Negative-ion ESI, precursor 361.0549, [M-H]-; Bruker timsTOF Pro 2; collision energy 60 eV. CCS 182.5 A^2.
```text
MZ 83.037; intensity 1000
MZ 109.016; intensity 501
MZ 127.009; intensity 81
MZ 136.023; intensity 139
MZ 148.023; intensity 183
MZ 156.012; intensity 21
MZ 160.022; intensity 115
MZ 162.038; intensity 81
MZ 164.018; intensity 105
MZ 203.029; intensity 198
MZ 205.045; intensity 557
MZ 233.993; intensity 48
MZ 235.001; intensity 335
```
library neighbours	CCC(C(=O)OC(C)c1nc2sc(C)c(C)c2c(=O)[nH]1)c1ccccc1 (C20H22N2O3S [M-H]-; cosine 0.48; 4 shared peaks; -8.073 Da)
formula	C14H14N6O2S2
fragments	235.001 C10H7N2OS2-, 205.045 C10H9N2OS-, 203.029 C10H7N2OS-, 109.016 C3HN4O-, 83.037 C2H3N4-
smiles	O=C(CSCc1nc2sc3c(c2c(=O)[nH]1)CCC3)Nc1nnc[nH]1
